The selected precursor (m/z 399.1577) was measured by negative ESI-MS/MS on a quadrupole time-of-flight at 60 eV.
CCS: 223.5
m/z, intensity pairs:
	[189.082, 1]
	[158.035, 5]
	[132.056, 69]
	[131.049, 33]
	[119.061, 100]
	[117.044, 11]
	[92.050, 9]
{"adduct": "[M-H]-", "formula": "C22H20N6O2", "smiles": "O=C(Nc1ccccc1)Nc1ccc(-c2noc(C3CCc4cn[nH]c4C3)n2)cc1", "name": "3-phenyl-1-{4-[5-(4,5,6,7-tetrahydro-1H-indazol-6-yl)-1,2,4-oxadiazol-3-yl]phenyl}urea"}
